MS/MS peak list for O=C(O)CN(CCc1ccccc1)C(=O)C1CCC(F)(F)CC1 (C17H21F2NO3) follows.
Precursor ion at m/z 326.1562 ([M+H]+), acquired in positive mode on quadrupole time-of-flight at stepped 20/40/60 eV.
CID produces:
(77.039,13);
(79.055,20);
(99.061,45) <C6H8F+>;
(103.055,7) <C8H7+>;
(105.070,100) <C8H9+>;
(119.067,11) <C6H9F2+>;
(134.097,14) <C9H12N+>;
(147.062,2) <C7H9F2O+>;
(180.102,97) <C10H14NO2+>;
(260.145,2);
(306.151,32) <C17H21FNO3+>
CCS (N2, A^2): 171.4
